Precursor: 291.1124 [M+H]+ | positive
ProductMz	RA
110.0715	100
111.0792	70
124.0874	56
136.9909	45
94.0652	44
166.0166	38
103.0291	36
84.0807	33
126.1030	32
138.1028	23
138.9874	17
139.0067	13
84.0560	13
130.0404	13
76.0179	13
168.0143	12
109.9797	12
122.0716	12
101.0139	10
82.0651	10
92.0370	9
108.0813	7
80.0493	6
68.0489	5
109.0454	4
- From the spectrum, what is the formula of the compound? C13H15ClN6
- Assigned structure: CC(C)c1nnc(CNc2ncc(C#N)cc2Cl)n1C
- MS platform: Bruker timsTOF Pro 2
- Which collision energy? 60 eV
- CCS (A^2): 172.1
